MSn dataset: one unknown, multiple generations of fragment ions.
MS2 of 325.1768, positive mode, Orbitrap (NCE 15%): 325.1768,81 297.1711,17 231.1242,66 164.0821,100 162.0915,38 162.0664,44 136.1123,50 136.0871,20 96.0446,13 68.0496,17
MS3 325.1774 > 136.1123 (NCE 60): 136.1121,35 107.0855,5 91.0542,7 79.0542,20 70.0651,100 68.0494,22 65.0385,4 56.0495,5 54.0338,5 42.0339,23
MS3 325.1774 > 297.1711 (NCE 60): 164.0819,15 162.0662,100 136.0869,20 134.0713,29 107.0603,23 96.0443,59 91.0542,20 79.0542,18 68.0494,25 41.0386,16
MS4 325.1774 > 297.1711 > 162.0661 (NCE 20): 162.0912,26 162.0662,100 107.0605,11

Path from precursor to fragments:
C17H21N6O+ -(C8H7N5O)-> C9H14N+
C17H21N6O+ -(N2)-> C17H21N4O+ -(C9H13N)-> C8H8N3O+
Which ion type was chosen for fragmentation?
[M+H]+
What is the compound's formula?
C17H20N6O
Annotation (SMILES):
Cc1c(C(=O)N2CC3C4C=CC(C4)C3C2)nnn1-c1cnn(C)c1
